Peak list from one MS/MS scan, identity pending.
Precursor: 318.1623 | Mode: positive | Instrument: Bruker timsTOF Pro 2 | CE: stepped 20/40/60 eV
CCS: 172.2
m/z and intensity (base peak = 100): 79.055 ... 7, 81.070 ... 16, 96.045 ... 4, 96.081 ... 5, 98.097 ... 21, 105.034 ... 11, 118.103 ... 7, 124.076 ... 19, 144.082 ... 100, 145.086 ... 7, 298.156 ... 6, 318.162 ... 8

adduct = [M+H]+
neutral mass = 317.1540
precursor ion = C17H21FN3O2+
formula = C17H20FN3O2
rdbe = 9
smiles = c1ccccc1-c1onc(C)c1NC(=O)N1CCCC(C)(F)C1
